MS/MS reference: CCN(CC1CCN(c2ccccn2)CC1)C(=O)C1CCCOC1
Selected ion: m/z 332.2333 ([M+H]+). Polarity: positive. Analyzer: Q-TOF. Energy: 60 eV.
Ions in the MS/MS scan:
strong (>30%): 78.035 [C5H4N+] 107.061 [C6H7N2+] 121.077 [C7H9N2+] 175.124 [C11H15N2+]
medium (5-30%): 95.061 [C5H7N2+] 119.061 [C7H7N2+] 132.069 [C8H8N2+] 133.077 [C8H9N2+] 145.077 [C9H9N2+] 146.084 [C9H10N2+] 147.092 [C9H11N2+] 173.108 [C11H13N2+]
